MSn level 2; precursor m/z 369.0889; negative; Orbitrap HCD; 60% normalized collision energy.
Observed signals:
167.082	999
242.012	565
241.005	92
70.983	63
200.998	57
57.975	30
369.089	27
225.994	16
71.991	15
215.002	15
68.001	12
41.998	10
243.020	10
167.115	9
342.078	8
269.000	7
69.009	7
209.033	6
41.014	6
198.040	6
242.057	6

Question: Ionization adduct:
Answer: [M-H]-
Question: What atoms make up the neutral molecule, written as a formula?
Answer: C17H17F3N2O2S
Question: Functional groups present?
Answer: amide, benzene ring, thiazole, trifluoromethyl
Question: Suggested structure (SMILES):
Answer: CC1(C(=O)Nc2nc(-c3cccc(C(F)(F)F)c3)cs2)CCOCC1
